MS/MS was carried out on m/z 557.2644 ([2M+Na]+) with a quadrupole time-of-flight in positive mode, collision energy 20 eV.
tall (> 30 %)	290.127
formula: C16H17N3O
precursor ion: C32H34N6NaO2+
